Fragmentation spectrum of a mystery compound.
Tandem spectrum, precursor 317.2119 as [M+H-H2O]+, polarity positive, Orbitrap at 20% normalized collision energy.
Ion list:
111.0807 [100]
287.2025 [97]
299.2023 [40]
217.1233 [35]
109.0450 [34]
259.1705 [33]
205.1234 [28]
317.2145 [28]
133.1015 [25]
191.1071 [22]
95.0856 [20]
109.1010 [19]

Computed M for [M+H-H2O]+: 317.2119 + 17.0033 = 334.2152
At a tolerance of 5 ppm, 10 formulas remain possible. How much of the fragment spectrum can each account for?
C13H30N6O2S +0.3 ppm, 83%
C20H30O4 +2.3 ppm, 88%
C15H31ClN4O2 +4.9 ppm, 61%
C20H30O4 (+2.3 ppm, RDBE 6) gives the best fit to the product ions.
Product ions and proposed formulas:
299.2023 C20H27O2+, loss of water (H2O)
287.2025 C19H27O2+, loss of formaldehyde (CH2O)
259.1705 C17H23O2+, loss of C3H6O
217.1233 C14H17O2+, loss of C6H12O
205.1234 C13H17O2+, loss of C7H12O
191.1071 C12H15O2+, loss of C8H14O
133.1015 C10H13+, loss of C10H16O3
111.0807 C7H11O+, loss of C13H18O2
95.0856 C7H11+, loss of C13H18O3
Candidate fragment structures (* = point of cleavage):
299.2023 *CC1(C)C(*)CCC2(C)C(CCC3=CCOC3=O)=C(C)CCC21
287.2025 *C1CCC2(C)C(CCC3=CCOC3=O)=C(C)CCC2C1(*)C
217.1233 *C1CCC(C)=C(CCC2=CCOC2=O)C1(*)C
Thus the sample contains Deoxyandrographolide (C20H30O4), drawn as CC1=C(CCC2=CCOC2=O)C2(C)CCC(O)C(C)(CO)C2CC1.
What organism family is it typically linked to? Acanthaceae
